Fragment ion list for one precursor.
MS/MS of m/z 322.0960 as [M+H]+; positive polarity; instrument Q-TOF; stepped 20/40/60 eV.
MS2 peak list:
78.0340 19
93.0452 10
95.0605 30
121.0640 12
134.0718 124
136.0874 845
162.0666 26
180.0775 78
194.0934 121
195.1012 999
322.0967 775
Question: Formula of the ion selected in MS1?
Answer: C15H17ClN3O3+
Question: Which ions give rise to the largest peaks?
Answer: 180.0775 C8H10N3O2+, 136.0874 C7H10N3+, 134.0718 C7H8N3+
Question: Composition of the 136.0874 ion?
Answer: C7H10N3+
Question: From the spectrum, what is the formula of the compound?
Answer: C15H16ClN3O3
Question: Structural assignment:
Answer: COC(=O)C1CCn2c(COc3ccc(Cl)cc3)nnc2C1
